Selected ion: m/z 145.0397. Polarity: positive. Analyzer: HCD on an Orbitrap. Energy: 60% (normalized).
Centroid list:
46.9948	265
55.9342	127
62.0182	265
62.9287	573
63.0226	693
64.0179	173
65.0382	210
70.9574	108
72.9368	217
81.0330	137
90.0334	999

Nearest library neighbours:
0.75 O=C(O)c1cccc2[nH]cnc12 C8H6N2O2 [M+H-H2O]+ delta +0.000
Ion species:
[M+H-H2O]+
Best-fit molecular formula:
C8H6N2O2
Best-matching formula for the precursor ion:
C8H5N2O+
